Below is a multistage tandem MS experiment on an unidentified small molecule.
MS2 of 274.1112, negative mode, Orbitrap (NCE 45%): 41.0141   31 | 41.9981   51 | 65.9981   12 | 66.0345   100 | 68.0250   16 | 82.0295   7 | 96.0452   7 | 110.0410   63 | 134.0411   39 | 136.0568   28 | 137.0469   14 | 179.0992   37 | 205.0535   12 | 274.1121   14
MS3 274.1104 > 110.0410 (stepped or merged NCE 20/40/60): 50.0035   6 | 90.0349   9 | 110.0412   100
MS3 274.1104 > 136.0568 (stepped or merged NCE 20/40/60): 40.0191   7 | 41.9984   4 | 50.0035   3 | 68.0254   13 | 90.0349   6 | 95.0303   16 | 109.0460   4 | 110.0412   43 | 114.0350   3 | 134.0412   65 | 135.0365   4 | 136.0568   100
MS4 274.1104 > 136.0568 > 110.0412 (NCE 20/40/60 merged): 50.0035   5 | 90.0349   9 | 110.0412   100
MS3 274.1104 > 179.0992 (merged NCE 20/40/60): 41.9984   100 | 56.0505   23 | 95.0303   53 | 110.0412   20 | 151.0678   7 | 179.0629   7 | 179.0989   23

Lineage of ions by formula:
C13H13FN5O- -(C7H8N4O)-> C6H5FN-
C13H13FN5O- -(C5H6N4O)-> C8H7FN- -(C2H2)-> C6H5FN-
C13H13FN5O- -(C3HN3O)-> C10H12FN2-
1. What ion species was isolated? [M-H]-
2. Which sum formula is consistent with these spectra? C13H14FN5O
3. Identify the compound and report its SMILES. c1(N2CCN(C(=O)c3cn[nH]n3)CC2)ccc(F)cc1
